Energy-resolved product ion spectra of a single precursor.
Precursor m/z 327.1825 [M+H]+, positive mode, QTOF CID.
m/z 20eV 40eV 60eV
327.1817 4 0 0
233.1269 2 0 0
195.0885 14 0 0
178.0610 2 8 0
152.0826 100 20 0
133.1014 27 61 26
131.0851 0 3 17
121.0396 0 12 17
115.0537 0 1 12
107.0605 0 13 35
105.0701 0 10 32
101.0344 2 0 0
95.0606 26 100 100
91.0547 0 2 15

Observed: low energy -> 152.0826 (C7H10N3O+) base peak; high energy -> 95.0606 (C5H7N2+) base peak.
1. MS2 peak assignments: 195.0885 C8H11N4O2+, 152.0826 C7H10N3O+, 133.1014 C10H13+, 131.0851 C10H11+, 121.0396 C6H5N2O+, 115.0537 C9H7+, 107.0605 C6H7N2+, 105.0701 C8H9+
2. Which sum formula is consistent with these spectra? C18H22N4O2
3. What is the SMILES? Cc1cc(C)cc(C(C)NC(=O)NCC(=O)Nc2cccnc2)c1
